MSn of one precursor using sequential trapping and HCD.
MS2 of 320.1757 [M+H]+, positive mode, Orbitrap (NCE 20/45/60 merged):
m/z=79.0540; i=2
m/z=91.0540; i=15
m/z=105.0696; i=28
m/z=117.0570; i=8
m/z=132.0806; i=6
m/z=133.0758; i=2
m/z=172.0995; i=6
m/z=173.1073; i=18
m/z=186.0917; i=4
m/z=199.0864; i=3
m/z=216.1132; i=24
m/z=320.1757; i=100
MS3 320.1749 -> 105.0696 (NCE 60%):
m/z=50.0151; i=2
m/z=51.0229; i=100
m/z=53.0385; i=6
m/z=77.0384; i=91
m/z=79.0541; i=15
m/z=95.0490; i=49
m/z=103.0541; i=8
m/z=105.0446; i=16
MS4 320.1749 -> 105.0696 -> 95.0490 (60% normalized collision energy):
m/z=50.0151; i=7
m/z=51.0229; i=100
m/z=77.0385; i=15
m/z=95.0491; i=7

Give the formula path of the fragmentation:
C20H22N3O+ -(C12H13N3O)-> C8H9+
formula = C20H21N3O
smiles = CC(NC(=O)c1ccc(-n2nc(C)cc2C)cc1)c1ccccc1
